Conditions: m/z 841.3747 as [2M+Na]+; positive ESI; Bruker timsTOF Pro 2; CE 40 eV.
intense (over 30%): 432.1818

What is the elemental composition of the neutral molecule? C22H24FN5O2
